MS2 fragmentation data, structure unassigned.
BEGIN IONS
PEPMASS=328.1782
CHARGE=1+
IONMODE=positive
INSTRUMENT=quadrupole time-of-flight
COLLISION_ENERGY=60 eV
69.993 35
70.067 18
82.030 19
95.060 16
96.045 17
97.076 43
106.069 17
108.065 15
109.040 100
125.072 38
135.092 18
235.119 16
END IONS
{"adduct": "[M+H]+", "neutral_mass": "327.1695", "precursor_ion": "C17H22N5O2+", "fragments": "135.092 C8H11N2+; 125.072 C6H9N2O+; 109.040 C5H5N2O+; 97.076 C5H9N2+; 82.030 C4H4NO+", "formula": "C17H21N5O2", "rdbe": "10", "groups": "amide, tertiary amine, pyridine, piperazine", "smiles": "O=C(c1nc(C2CC2)no1)N1CCN(CCc2ccncc2)CC1"}
